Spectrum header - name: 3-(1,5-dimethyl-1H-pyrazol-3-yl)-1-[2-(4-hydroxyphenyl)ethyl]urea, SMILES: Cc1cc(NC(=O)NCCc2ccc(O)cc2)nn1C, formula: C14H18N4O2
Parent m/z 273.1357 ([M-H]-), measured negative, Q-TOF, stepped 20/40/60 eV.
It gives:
abundant at m/z 136.0769 [C8H10NO-].
less abundant at m/z 95.0488 [C6H7O-], 106.0432, 119.0509 [C8H7O-], 273.1355 [C14H17N4O2-].
